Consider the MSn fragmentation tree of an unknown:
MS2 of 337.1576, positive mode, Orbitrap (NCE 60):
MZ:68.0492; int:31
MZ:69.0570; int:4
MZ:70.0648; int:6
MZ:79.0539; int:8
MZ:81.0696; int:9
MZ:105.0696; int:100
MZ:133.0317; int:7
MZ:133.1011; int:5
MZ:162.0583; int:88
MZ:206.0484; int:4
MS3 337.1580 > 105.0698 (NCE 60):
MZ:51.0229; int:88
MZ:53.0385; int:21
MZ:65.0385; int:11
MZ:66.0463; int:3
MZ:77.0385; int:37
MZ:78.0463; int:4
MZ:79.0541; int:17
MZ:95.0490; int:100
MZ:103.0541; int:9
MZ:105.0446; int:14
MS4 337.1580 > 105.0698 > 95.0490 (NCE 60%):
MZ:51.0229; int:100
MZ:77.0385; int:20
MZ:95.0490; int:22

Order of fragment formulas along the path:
C17H25N2O3S+ -(C9H16N2O3S)-> C8H9+
Adduct	[M+H]+
Formula	C17H24N2O3S
Smiles	CC(C)c1ccccc1CNC(=O)N1CC2CCS(=O)(=O)C2C1
